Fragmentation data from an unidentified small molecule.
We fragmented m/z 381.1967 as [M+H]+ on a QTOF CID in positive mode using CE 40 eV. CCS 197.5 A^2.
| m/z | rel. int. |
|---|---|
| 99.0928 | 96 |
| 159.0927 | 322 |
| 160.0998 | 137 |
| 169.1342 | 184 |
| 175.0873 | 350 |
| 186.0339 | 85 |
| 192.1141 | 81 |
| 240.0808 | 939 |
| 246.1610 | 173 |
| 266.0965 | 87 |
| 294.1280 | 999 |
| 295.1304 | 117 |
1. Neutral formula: C18H28N4O3S
2. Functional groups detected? amide; sulfonamide; pyridine; piperidine
3. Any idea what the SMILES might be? CCCC(=O)NC1CCCN(c2ccc(S(=O)(=O)NCC3CC3)cn2)C1
4. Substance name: N-(1-{5-[(cyclopropylmethyl)sulfamoyl]pyridin-2-yl}piperidin-3-yl)butanamide
